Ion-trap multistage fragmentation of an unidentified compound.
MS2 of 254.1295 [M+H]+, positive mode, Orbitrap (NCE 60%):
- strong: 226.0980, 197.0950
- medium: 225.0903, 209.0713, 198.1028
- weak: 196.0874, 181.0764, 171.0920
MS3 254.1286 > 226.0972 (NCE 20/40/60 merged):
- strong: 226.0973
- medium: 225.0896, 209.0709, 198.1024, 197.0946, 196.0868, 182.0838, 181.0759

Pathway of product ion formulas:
C15H16N3O+ -(C2H4)-> C13H12N3O+
formula	C15H15N3O
name	Ethacridine
smiles	Nc1ccc2c(N)c3cc(OCC)ccc3nc2c1
